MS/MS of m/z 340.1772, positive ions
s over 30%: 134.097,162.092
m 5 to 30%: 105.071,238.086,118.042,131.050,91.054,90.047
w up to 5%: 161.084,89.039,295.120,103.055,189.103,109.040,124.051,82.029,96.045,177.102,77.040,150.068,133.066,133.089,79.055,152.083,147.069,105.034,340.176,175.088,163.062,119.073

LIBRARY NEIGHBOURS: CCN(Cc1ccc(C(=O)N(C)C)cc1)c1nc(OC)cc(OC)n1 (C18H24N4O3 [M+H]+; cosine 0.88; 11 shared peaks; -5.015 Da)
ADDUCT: [M+H]+
FORMULA: C18H21N5O2
SMILES: o1nc(C)c2c(N(CC)Cc3ccc(C(=O)N(C)C)cc3)ncnc12
NAME: 4-{[ethyl({3-methyl-[1,2]oxazolo[5,4-d]pyrimidin-4-yl})amino]methyl}-N,N-dimethylbenzamide
INSTRUMENT: Bruker timsTOF Pro 2
COLLISION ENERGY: 40 eV
CCS: 189.1
